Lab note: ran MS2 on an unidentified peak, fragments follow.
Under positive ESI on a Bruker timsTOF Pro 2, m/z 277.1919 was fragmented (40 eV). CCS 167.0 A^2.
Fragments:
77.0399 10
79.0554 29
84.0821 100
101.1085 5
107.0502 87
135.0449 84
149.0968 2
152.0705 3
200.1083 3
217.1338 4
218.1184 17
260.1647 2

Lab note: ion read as [M+H]+, so M = 277.1919 - 1.0073 = 276.1846 Da.
Against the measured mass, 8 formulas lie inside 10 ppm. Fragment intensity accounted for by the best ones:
C9H24N8S +0.6 ppm, 95%
C13H25FN2O3 -1.1 ppm, 67%
C16H24N2O2 +3.1 ppm, 99%
C11H25ClN6 +6.2 ppm, 88%
Formula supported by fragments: C16H24N2O2, +3.1 ppm, RDBE 6.
Can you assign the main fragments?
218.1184 C13H16NO2+, loss of C3H9N
135.0449 C8H7O2+, loss of C8H18N2
107.0502 C7H7O+, loss of C9H18N2O
101.1085 C5H13N2+, loss of C11H12O2
84.0821 C5H10N+, loss of C11H15NO2
79.0554 C6H7+, loss of C10H18N2O2
77.0399 C6H5+, loss of C10H20N2O2; phenyl
For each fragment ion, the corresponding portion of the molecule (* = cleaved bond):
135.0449 *Oc1ccccc1CC(*)=O
107.0502 *Cc1ccccc1O*
101.1085 *N1CCCC1CN
79.0554 *c1ccccc1*
Correct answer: CC(C)Oc1ccccc1CC(=O)N1CCCC1CN with formula C16H24N2O2
